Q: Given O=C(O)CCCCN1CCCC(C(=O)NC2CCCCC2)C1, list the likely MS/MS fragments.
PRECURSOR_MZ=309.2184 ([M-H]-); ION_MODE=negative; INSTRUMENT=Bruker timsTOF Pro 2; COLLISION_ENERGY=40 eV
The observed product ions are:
LARGE [30-100%]	116.0721 [C5H10NO2-]	180.1381 [C11H18NO-]	265.2287 [C16H29N2O-]	309.2182 [C17H29N2O3-]
MEDIUM [5-30%]	128.0708 [C6H10NO2-]	166.1233 [C10H16NO-]	192.1373 [C12H18NO-]
CCS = 179.1
